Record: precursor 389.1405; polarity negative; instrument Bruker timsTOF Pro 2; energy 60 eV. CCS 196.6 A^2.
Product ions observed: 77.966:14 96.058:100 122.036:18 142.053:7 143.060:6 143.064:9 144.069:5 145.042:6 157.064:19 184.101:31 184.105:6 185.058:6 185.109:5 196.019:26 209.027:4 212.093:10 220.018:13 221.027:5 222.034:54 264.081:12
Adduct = [M-H]-
Neutral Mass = 390.1474
Precursor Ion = C17H21N6O3S-
Fragments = 264.081 C12H14N3O2S-, 222.034 C9H8N3O2S-, 220.018 C9H6N3O2S-, 185.109 C12H13N2-, 122.036 C5H4N3O-, 96.058 C4H6N3-, 77.966 NO2S-
Formula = C17H22N6O3S
Rdbe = 10
Groups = amide; sulfonamide; benzene ring; imidazole; pyrazole
Smiles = CCCn1c(CCC(=O)Nc2cc(C)n[nH]2)nc2cc(S(N)(=O)=O)ccc21
